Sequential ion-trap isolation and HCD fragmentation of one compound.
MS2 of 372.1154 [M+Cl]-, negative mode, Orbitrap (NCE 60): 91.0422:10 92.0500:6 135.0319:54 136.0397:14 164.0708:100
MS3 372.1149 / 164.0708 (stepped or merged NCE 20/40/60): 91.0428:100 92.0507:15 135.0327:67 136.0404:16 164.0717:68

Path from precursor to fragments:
C16H23ClN3O3S-, minus C7H13ClN2OS gives C9H10NO2-
{"formula": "C16H23N3O3S", "smiles": "CCOC(=O)c1ccc(NC(=S)NCCN2CCOCC2)cc1"}
